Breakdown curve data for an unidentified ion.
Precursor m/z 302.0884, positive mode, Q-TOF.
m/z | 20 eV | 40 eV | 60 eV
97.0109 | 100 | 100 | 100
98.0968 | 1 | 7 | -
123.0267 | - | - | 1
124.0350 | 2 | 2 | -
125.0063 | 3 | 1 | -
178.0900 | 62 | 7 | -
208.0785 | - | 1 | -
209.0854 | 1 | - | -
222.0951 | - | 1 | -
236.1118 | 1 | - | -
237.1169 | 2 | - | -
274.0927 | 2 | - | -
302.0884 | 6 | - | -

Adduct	[M+H]+
Fragments	178.0900 C7H16NO2S+, 97.0109 C5H5S+
Formula	C13H19NO3S2
Smiles	O=C(Cc1cccs1)N(CCC)C1CCS(=O)(=O)C1
